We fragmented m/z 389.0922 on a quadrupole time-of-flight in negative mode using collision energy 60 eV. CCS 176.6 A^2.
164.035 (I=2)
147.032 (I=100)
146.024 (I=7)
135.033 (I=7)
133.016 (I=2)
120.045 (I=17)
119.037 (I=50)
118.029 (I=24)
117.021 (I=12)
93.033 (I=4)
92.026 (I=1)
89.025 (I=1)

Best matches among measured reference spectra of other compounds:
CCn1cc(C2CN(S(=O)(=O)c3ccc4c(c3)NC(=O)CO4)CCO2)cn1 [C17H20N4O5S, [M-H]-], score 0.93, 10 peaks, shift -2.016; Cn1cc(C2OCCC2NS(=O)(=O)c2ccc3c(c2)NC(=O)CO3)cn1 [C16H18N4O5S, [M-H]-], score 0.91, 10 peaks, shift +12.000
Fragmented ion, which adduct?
[M-H]-
Give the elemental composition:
C17H18N4O5S
Exercise: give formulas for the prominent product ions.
120.045 C7H6NO-; 118.029 C7H4NO-; 93.033 C6H5O-
The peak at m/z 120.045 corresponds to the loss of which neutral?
C10H11N3O4S
Groups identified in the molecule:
lactam; sulfonamide; benzene ring; pyrimidine
Canonical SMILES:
CCn1cnc2c(c1=O)CCN(S(=O)(=O)c1ccc3c(c1)NC(=O)CO3)C2
